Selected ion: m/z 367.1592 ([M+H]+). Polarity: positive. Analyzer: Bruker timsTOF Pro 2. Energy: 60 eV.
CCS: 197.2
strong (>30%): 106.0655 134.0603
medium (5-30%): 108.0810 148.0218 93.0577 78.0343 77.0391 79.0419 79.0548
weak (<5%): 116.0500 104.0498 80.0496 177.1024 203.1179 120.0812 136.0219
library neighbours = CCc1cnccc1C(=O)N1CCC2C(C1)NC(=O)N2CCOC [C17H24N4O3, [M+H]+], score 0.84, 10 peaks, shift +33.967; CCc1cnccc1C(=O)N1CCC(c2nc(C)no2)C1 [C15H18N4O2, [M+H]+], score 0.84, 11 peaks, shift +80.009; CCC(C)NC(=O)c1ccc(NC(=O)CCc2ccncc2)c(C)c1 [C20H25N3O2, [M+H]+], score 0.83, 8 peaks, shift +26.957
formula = C20H22N4OS
precursor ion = C20H23N4OS+
rdbe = 12
smiles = CCc1cnccc1C(=O)N1CCN(Cc2nc3ccccc3s2)CC1
